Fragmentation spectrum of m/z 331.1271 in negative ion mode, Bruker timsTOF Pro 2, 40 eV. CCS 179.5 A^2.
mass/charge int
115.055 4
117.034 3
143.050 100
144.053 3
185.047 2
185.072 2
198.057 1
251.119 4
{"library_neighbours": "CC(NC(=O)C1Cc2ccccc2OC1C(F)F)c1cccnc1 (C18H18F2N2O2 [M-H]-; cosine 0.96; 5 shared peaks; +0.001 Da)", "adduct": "[M-H]-", "formula": "C18H18F2N2O2", "name": "rac-(2R,3R)-2-(difluoromethyl)-N-[(4-methylpyridin-2-yl)methyl]-3,4-dihydro-2H-1-benzopyran-3-carboxamide", "smiles": "Cc1ccnc(CNC(=O)C2Cc3ccccc3OC2C(F)F)c1"}
